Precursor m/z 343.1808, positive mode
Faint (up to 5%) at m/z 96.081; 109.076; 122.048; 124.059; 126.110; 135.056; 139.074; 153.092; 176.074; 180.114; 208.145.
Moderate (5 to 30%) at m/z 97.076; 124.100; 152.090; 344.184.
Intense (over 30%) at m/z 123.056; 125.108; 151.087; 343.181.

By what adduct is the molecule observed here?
[M+H]+
What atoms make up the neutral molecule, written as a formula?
C15H26N4O3S
Resolved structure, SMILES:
CCn1nc(C)c(C(=O)NCC2CCN(S(C)(=O)=O)CC2)c1C
Instrument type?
Bruker timsTOF Pro 2
Collision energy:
20/40/60 eV combined
CCS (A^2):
174.8
